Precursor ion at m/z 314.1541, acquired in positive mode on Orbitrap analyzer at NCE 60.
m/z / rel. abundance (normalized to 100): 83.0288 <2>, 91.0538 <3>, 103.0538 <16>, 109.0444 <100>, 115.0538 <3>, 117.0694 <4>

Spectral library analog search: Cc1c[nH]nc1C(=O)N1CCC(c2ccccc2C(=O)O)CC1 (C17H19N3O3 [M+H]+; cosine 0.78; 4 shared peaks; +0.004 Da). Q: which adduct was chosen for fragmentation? [M+H]+. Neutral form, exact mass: 313.1478. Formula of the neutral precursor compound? C19H20FNO2. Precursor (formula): C19H21FNO2+. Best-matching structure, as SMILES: Fc1ccccc1CN(C(=O)C(CO)c1ccccc1)C1CC1.
